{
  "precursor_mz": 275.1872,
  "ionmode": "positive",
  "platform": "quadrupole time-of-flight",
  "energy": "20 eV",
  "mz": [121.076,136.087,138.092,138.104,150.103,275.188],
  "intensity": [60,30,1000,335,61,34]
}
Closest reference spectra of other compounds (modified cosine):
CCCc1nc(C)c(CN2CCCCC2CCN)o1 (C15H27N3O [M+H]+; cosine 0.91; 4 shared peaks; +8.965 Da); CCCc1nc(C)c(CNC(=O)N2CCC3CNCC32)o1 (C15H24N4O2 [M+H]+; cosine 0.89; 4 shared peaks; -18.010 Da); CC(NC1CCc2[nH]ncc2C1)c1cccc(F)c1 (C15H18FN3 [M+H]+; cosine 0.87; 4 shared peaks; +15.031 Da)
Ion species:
[M+H]+
Monoisotopic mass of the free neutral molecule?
274.1794
Neutral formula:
C15H22N4O
Main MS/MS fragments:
150.103 C8H12N3+; 138.104 C7H12N3+; 138.092 C8H12NO+
Please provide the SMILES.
Cc1nc(C(C)C)oc1CN1CCCC1c1ccn[nH]1
